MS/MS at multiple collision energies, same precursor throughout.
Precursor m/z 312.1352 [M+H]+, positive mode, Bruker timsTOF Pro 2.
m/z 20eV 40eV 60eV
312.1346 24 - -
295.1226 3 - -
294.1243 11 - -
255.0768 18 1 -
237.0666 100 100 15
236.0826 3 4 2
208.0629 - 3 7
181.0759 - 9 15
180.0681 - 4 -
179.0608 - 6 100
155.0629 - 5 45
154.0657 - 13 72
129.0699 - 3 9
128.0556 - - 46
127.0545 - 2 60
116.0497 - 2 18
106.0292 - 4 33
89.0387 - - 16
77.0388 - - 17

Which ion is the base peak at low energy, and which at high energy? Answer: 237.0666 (C14H9N2O2+) and 179.0608 (C12H7N2+), respectively.
{"fragments": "294.1243 C17H16N3O2+; 237.0666 C14H9N2O2+; 181.0759 C12H9N2+; 179.0608 C12H7N2+; 155.0629 C10H7N2+; 77.0388 C6H5+", "formula": "C17H17N3O3", "smiles": "CC(CO)NC(=O)c1cc(-c2ccco2)nn1-c1ccccc1"}
